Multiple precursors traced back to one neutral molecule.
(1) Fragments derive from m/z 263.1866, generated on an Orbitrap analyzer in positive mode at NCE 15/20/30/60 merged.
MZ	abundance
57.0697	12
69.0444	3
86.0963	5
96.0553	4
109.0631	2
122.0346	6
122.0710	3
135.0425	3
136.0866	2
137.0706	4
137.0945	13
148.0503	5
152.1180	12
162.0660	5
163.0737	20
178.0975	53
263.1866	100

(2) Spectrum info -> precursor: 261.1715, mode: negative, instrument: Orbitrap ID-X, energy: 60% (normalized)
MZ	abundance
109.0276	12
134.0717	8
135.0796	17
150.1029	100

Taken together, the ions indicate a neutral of 262.1793 from 263.1866 as [M+H]+, 262.1788 from 261.1715 as [M-H]-.
MolecularFormula:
C14H22N4O
Annotated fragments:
from the [M+H]+ precursor, 178.0975 C9H12N3O+; 163.0737 C8H9N3O+; 152.1180 C8H14N3+; 137.0945 C7H11N3+; 57.0697 C4H9+
Identified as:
1-(2-tert-butylpyrimidin-5-yl)-3-(3-methylcyclobutyl)urea
Top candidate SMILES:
CC1CC(NC(=O)Nc2cnc(C(C)(C)C)nc2)C1
